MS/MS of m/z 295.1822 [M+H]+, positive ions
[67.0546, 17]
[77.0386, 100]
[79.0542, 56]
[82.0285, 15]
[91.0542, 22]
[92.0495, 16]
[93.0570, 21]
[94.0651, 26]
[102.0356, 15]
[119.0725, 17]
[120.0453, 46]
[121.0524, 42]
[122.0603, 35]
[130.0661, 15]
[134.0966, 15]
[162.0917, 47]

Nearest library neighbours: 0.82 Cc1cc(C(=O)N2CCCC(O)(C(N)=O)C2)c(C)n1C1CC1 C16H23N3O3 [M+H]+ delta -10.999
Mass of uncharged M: 294.1744
State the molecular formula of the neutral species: C16H23FN2O2
Present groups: amide, alcohol, piperidine
Compound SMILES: Cc1cc(C(=O)N2CCCC(F)(CO)C2)c(C)n1C1CC1
MS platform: Bruker timsTOF Pro 2
Which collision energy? 60 eV
CCS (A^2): 167.9
